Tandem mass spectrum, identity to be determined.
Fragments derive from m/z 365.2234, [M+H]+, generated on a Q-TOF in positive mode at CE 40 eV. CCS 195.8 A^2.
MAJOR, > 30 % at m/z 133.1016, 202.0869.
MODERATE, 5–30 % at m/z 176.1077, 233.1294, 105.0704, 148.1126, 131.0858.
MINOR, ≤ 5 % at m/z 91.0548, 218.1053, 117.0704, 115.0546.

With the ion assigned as [M+H]+, the free molecule has mass 365.2234 - 1.0073 = 364.2161.
Of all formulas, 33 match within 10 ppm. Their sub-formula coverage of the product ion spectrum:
C20H29FN2O3 -0.3 ppm, 100%
C23H28N2O2 +2.9 ppm, 100%
C18H29ClN6 +5.2 ppm, 66%
C20H32N2O2S -6.4 ppm, 100%
Parsimony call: C23H28N2O2 (+2.9 ppm, RDBE 11) beats C20H29FN2O3, which covers the fragments equally but needs more heteroatom kinds.
Fragment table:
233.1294 C13H17N2O2+, loss of C10H12
202.0869 C12H12NO2+, loss of C11H17N
176.1077 C11H14NO+, loss of C12H15NO
148.1126 C10H14N+, loss of C13H15NO2
133.1016 C10H13+, loss of C13H16N2O2
131.0858 C10H11+, loss of C13H18N2O2
105.0704 C8H9+, loss of C15H20N2O2
91.0548 C7H7+, loss of C16H22N2O2; benzyl/tropylium
Suggested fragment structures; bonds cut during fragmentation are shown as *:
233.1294 *N(C)C(=O)c1ccc2c(c1)C(C)(C)C(=O)N2C
202.0869 *C(=O)c1ccc2c(c1)C(C)(C)C(=O)N2C
176.1077 *c1ccc2c(c1)C(C)(C)C(=O)N2C
133.1016 *C(C)c1cc(C)ccc1C
ID: Cc1ccc(C)c(C(C)N(C)C(=O)c2ccc3c(c2)C(C)(C)C(=O)N3C)c1  FORMULA: C23H28N2O2
